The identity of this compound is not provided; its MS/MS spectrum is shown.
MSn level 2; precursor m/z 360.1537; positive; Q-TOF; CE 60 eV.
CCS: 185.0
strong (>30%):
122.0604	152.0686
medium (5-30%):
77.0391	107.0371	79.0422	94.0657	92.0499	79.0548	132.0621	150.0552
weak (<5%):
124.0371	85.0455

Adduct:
[M+H]+
Give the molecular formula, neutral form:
C16H20F3N3O3
Connectivity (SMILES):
COc1cccc(CC(=O)NC2CCC(C(F)(F)F)N(C(C)=O)C2)n1
